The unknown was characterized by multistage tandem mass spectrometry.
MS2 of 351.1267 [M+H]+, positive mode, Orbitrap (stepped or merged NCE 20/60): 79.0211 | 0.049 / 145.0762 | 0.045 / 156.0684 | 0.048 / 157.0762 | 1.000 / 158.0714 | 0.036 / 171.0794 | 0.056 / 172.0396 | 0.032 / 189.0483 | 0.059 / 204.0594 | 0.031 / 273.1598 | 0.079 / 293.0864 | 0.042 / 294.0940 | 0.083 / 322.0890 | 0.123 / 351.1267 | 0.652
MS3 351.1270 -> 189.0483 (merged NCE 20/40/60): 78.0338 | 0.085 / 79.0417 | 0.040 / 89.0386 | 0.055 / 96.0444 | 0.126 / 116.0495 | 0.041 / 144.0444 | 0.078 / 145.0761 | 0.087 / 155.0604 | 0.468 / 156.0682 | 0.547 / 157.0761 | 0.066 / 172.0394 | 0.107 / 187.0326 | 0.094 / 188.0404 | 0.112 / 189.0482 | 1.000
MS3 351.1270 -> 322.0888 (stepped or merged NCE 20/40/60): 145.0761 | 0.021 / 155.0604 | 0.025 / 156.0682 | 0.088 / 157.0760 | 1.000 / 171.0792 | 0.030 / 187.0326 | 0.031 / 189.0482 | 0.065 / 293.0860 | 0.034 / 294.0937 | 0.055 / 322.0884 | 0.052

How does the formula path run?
C19H19N4OS+ -(C9H10N2O)-> C10H9N2S+
C19H19N4OS+ -(C2H5)-> C17H14N4OS+
Question: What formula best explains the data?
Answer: C19H18N4OS
Question: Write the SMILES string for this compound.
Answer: CCOc1ccc(Nc2nc(-c3c(C)nc4ccccn34)cs2)cc1
